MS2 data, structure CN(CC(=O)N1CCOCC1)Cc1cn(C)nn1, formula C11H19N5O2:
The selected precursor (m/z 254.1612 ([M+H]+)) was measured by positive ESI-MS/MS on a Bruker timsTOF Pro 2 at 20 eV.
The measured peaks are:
>30%: [139.099]
5-30%: [111.092	114.056	159.114	171.114	226.156	254.162]
<5%: [70.066	167.094	185.129]
Ion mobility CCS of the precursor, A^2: 157.6
